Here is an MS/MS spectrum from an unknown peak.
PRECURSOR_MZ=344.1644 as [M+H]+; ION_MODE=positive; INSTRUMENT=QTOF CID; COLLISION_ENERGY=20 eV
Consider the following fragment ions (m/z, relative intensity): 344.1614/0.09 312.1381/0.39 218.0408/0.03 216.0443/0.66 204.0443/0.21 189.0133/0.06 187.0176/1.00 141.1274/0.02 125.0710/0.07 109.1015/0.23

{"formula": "C15H25N3O4S", "smiles": "COC1CCC(C)(CNS(=O)(=O)c2cnn3c2OCCC3)CC1"}
